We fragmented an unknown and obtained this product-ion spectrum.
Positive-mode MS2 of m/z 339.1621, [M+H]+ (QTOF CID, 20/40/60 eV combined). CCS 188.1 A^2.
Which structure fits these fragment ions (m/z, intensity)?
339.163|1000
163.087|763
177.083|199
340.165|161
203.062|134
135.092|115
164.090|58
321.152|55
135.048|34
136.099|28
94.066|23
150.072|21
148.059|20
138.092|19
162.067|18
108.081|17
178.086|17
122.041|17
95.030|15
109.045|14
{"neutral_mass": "338.1543", "precursor_ion": "C19H20FN4O+", "fragments": "321.152 C19H18FN4+; 203.062 C11H8FN2O+; 177.083 C10H10FN2+; 163.087 C9H11N2O+", "neutral_losses": "H2O (water) to 321.152", "formula": "C19H19FN4O", "rdbe": "12", "groups": "amide; benzene ring; pyridine; pyrazole; aryl fluoride", "smiles": "Cc1cc(C)c(NC(=O)c2nn(-c3ccc(F)cc3)cc2C)c(C)n1"}
